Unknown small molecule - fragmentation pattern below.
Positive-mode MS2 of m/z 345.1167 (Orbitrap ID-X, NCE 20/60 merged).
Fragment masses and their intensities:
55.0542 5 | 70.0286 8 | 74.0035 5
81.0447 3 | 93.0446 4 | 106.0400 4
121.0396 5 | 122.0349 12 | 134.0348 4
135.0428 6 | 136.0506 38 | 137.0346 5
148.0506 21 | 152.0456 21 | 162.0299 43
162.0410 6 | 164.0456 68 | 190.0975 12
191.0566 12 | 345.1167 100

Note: [M+H]+ assumed; M = 345.1167 - 1.0073 = 344.1094 Da.
How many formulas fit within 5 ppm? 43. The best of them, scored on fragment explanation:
C12H12N10O3 +0.1 ppm, 98%
C14H15F3N4O3 -0.6 ppm, 98%
C12H20N6O2S2 +1.5 ppm, 98%
C17H14F2N4O2 +2.7 ppm, 98%
C11H16N6O7 +4.0 ppm, 98%
Same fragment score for C14H15F3N4O3 and C12H12N10O3; reported formula C14H15F3N4O3 (error -0.6 ppm, RDBE 8).
Proposed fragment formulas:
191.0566 C8H7N4O2+, loss of C6H9F3O
164.0456 C7H6N3O2+, loss of C7H10F3NO
162.0299 C7H4N3O2+, loss of C7H12F3NO
136.0506 C6H6N3O+, loss of C8H10F3NO2
135.0428 C6H5N3O+, loss of C8H11F3NO2
70.0286 C3H4NO+, loss of C11H12F3N3O2
55.0542 C4H7+, loss of C10H9F3N4O3
Taken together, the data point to CC1(C)CN(C(=O)c2cnc3[nH]c(=O)[nH]c3c2)CC(C(F)(F)F)O1 (C14H15F3N4O3).
